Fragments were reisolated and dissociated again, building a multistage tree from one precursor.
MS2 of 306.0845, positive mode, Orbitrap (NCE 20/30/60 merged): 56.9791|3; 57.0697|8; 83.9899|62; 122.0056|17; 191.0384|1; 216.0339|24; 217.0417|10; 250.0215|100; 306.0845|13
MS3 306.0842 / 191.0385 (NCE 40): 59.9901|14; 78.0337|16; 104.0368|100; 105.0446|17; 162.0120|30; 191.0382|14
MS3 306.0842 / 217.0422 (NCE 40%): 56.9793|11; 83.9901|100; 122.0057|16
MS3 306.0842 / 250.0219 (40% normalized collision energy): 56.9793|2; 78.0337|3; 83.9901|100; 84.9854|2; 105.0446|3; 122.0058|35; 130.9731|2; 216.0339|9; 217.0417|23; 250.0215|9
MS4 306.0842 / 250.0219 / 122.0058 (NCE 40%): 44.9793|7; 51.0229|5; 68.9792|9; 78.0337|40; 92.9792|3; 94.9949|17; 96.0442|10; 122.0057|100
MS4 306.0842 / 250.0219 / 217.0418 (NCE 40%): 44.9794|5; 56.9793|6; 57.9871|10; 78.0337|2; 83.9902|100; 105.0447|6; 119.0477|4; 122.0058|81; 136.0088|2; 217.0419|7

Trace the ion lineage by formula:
C13H16N5S2+, minus C4H9S gives C9H7N5S+
C13H16N5S2+, minus C4H8 gives C9H8N5S2+, minus HS gives C9H7N5S+
- What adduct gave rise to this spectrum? [M+H]+
- What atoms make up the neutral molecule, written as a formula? C13H15N5S2
- Propose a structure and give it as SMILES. CC(C)(C)SCc1nnc2sc(-c3cccnc3)nn12
